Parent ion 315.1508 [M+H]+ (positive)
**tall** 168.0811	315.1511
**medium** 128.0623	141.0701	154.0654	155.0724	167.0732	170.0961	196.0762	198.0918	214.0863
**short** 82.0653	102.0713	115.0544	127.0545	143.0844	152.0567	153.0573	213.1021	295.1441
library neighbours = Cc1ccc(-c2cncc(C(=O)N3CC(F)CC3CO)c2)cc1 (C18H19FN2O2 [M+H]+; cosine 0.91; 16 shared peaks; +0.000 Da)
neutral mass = 314.1431
formula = C18H19FN2O2
fragments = 198.0918 C13H12NO+, 196.0762 C13H10NO+, 170.0961 C12H12N+, 168.0811 C12H10N+, 167.0732 C12H9N+, 155.0724 C11H9N+, 154.0654 C11H8N+, 153.0573 C11H7N+
groups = amide; alcohol; benzene ring; pyridine; pyrrolidine
smiles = Cc1cccc(-c2cncc(C(=O)N3CC(F)CC3CO)c2)c1
instrument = Bruker timsTOF Pro 2
collision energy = 20/40/60 eV combined
ccs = 180.3
